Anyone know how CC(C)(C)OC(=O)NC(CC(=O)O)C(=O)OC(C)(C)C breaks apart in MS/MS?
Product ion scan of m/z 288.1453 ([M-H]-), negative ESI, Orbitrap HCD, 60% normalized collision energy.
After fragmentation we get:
tall (above 30% of base peak): m/z 41.9980 [CNO-]
medium (5-30%): m/z 139.9983 [C5H2NO4-], 84.0085 [C3H2NO2-], 68.0136 [C3H2NO-]
short (below 5%): m/z 96.9926 [C4HO3-], 96.0085 [C4H2NO2-], 73.0653 [C4H9O-], 40.0188 [C2H2N-]
